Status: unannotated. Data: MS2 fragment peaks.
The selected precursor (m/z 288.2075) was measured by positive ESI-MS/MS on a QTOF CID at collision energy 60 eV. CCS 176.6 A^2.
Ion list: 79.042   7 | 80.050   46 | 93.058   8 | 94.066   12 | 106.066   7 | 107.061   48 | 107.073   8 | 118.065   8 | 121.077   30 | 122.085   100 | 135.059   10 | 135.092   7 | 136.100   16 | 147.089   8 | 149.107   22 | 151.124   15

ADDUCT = [M+H]+
FORMULA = C17H25N3O
SMILES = CN(C)c1cc(C(=O)N(C2CCCCC2)C2CC2)ccn1
